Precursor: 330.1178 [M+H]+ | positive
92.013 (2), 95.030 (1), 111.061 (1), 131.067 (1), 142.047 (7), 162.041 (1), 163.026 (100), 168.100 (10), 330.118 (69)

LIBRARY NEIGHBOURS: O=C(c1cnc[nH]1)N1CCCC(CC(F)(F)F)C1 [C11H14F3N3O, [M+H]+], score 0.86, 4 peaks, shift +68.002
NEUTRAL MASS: 329.1100
FORMULA: C13H14F3N5O2
FRAGMENTS: 168.100 C7H13F3N+, 163.026 C6H3N4O2+
SMILES: CC1CCC(C(F)(F)F)CN1C(=O)c1n[nH]c2c(=O)[nH]cnc12
INSTRUMENT: Bruker timsTOF Pro 2
COLLISION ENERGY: 20/40/60 eV combined
CCS: 169.1
